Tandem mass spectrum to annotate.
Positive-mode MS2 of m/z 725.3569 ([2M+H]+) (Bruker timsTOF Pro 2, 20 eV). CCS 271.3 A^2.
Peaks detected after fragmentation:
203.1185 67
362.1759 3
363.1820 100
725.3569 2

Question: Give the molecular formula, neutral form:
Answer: C21H22N4O2
Question: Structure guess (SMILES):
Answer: CC(=O)N1CCc2cc(NC(C)c3nnc(-c4ccc(C)cc4)o3)ccc21
